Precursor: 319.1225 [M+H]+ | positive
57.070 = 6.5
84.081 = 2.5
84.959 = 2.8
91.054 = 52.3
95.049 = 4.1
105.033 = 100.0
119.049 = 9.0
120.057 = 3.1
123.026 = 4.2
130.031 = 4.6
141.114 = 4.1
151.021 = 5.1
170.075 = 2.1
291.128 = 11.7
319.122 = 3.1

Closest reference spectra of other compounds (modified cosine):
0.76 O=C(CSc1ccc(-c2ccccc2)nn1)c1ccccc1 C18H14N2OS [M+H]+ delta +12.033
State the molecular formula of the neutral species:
C15H18N4O2S
Neutral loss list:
CO (carbon monoxide) to 291.128
Q: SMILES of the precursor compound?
CC(C)(C)c1nnc(SCC(=O)c2ccccc2)n(N)c1=O
Instrument:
Orbitrap ID-X
CE:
45% (normalized)
